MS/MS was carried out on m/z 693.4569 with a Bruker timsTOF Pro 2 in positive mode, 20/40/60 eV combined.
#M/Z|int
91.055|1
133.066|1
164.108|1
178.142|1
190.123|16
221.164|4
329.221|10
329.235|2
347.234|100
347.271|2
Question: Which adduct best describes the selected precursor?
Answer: [2M+H]+
Question: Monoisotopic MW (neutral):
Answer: 346.2256
Question: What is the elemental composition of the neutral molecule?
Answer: C20H30N2O3
Question: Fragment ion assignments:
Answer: 347.234 C20H31N2O3+; 329.221 C20H29N2O2+; 221.164 C13H21N2O+; 190.123 C12H16NO+
Question: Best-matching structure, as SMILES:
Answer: CN(CC1OCCN(C)C1c1ccccc1)C(=O)C1CCC(O)CC1
Question: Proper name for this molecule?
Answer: 4-hydroxy-N-methyl-N-{[(2S,3S)-4-methyl-3-phenylmorpholin-2-yl]methyl}cyclohexane-1-carboxamide
